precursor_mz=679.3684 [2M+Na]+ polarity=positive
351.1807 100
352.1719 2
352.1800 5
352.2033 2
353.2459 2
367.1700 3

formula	C18H24N4O2
instrument	Bruker timsTOF Pro 2
collision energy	40 eV
ccs	247.7
